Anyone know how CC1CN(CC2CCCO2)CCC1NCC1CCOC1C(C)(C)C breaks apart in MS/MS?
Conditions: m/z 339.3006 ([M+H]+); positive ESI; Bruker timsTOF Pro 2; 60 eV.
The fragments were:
69.070, 0.16 [C5H9+]
70.066, 1.00 [C4H8N+]
84.081, 0.39 [C5H10N+]
96.080, 0.30 [C6H10N+]
112.112, 0.18 [C7H14N+]
114.091, 0.78 [C6H12NO+]
138.129, 0.19 [C9H16N+]
182.155, 0.21 [C11H20NO+]
